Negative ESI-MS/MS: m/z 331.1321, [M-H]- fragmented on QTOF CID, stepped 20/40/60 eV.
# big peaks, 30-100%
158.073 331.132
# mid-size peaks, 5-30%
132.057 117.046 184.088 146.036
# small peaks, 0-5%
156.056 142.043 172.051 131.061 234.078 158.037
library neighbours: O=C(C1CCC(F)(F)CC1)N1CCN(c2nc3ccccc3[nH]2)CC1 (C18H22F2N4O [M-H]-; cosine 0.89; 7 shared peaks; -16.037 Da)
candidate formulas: C11H22F2N2O7 (-0.4 ppm), C18H16N6O (+2.5 ppm), C10H17F5N6O (+2.9 ppm), C9H22ClFN6O4 (+5.6 ppm), C15H22F2N2O2S (+7.1 ppm); 59 CHNOPSFCl formulas within 10 ppm
formula: C18H16N6O
fragments: 184.088 C11H10N3-; 158.073 C9H8N3-; 146.036 C7H4N3O-; 132.057 C7H6N3-; 117.046 C7H5N2-
rdbe: 14
smiles: C1CN(C(=O)c2ccc(C#N)cn2)CCN1c1nc2ccccc2[nH]1
